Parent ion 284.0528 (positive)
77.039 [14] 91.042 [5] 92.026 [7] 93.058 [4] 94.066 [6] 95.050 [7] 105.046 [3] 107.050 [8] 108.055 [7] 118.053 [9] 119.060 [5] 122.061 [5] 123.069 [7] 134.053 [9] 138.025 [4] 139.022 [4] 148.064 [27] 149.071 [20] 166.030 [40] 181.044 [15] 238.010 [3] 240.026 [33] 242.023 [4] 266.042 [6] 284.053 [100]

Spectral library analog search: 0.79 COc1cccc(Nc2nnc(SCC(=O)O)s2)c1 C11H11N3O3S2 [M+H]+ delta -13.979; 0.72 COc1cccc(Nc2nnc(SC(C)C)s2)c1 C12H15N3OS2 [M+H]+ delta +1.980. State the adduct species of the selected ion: [M+H]+. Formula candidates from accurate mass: C8H14FN3O3S2 (-1.9 ppm), C11H13N3O2S2 (+2.1 ppm), C10H9F4NO4 (-4.4 ppm), C5H13ClF3N5OS (-9.3 ppm); 44 CHNOPSFCl formulas within 10 ppm. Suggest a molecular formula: C11H13N3O2S2. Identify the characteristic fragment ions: 77.039 = phenyl. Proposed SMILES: COc1cccc(Nc2nnc(SCCO)s2)c1. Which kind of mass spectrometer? Bruker timsTOF Pro 2. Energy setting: stepped 20/40/60 eV. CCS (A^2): 163.7.
